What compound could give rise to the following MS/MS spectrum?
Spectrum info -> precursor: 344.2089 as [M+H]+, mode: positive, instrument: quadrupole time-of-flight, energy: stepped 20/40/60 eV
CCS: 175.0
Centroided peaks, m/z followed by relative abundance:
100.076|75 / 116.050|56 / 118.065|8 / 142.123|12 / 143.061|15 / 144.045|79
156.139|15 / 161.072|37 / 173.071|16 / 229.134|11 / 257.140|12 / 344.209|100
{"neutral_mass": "343.2008", "precursor_ion": "C18H26N5O2+", "fragments": "257.140 C14H17N4O+; 229.134 C14H17N2O+; 156.139 C9H18NO+; 142.123 C8H16NO+; 118.065 C8H8N+; 116.050 C8H6N+; 100.076 C5H10NO+", "neutral_losses": "C4H9NO (morpholine) to 257.140", "diagnostic_ions": "100.076 = methylene-morpholinium", "formula": "C18H25N5O2", "rdbe": "9", "groups": "amide; tertiary amine; benzene ring; morpholine", "smiles": "C1CN(C(CNC(=O)c2ccccc2-n2ccnn2)C(C)C)CCO1"}
